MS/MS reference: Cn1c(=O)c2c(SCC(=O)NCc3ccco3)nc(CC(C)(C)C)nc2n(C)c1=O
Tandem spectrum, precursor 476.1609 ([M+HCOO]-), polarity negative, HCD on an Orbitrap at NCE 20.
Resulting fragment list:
intense, 30-100% | 430.1556 [C20H24N5O4S-]
moderate, 5-30% | 44.9976, 72.9748 [C2HOS-], 356.1714
